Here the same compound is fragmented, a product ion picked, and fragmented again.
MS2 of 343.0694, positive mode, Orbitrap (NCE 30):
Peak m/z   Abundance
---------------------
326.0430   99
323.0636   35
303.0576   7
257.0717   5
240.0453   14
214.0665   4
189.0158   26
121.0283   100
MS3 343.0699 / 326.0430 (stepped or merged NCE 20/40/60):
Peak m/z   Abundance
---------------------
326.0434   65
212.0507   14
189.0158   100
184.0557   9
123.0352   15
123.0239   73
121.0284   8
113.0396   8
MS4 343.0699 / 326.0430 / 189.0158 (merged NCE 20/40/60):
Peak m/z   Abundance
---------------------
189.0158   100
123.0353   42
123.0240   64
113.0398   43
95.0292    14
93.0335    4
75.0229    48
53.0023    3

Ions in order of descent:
C15H11F4N2O3+, minus H3N gives C15H8F4NO3+, minus C7H4FNO gives C8H4F3O2+
adduct	[M+H]+
formula	C15H10F4N2O3
smiles	NC(=O)c1cc(NC(=O)c2ccccc2OC(F)(F)F)ccc1F
